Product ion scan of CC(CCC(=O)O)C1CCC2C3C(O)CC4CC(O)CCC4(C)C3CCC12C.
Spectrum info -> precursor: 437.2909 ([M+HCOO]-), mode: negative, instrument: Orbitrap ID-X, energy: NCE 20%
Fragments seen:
Tall (above 30% of base peak): [391.2837 [C24H39O4-]]
Medium (5-30%): [44.9977 [CHO2-]]
